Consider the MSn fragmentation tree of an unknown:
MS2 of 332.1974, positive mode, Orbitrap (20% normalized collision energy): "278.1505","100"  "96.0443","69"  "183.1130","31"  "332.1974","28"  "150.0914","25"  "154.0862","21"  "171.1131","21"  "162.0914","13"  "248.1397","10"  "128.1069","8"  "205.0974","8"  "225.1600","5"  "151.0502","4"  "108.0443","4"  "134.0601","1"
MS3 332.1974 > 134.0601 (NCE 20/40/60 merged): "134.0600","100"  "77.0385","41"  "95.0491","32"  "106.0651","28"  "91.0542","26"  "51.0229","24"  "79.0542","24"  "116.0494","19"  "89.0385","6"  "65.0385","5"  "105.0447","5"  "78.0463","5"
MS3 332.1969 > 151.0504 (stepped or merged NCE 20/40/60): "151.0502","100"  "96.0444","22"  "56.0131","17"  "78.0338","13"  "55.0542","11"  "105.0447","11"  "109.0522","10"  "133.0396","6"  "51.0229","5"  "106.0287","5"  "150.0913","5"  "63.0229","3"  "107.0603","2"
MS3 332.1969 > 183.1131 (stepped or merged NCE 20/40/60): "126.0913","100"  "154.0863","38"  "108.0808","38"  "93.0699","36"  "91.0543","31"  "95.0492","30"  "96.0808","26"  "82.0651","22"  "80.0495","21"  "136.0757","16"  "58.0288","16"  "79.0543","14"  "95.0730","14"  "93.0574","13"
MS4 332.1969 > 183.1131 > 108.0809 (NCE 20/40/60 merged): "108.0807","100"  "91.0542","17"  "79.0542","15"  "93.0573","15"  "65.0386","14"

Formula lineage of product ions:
C18H26N3O3+ -(C10H18N2O2)-> C8H8NO+
C18H26N3O3+ -(C11H19NO)-> C7H7N2O2+
C18H26N3O3+ -(C9H11NO)-> C9H15N2O2+ -(C2H5NO2)-> C7H10N+
Adduct: [M+H]+
Formula: C18H25N3O3
Smiles: O(CC1CC1)c1ccc(CNC(=O)N2CCC3(CCO3)CC2)cn1
